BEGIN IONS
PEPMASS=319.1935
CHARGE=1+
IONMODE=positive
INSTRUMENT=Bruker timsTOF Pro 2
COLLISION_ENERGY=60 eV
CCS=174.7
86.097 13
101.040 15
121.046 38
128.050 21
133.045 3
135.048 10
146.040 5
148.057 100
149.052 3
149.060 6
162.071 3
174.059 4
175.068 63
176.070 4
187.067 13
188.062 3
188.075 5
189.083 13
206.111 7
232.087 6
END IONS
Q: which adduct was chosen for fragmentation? [M+H]+. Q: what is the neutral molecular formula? C17H23FN4O. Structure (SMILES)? c1cnc(C)n1-c1ccc(F)cc1CNC(=O)CN(C)C(C)C. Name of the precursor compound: N-{[5-fluoro-2-(2-methyl-1H-imidazol-1-yl)phenyl]methyl}-2-[methyl(propan-2-yl)amino]acetamide.
